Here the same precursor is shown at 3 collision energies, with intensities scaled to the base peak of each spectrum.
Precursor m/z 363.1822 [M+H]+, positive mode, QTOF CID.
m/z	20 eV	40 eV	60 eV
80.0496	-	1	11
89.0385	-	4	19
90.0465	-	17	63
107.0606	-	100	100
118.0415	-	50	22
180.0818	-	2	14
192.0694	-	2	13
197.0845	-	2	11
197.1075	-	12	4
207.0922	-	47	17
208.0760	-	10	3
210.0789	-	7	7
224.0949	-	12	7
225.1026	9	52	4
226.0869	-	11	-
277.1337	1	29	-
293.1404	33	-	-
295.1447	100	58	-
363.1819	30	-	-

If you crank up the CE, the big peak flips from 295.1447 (C18H19N2O2+) to 107.0606 (C6H7N2+).
1. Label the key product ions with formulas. 295.1447 C18H19N2O2+; 293.1404 C17H17N4O+; 277.1337 C18H17N2O+; 225.1026 C14H13N2O+; 224.0949 C14H12N2O+; 207.0922 C14H11N2+; 197.1075 C13H13N2+; 192.0694 C13H8N2+
2. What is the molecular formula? C21H22N4O2
3. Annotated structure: CC(C)C(=O)Nc1ccc(NC(=O)c2ccc(Cn3cccn3)cc2)cc1
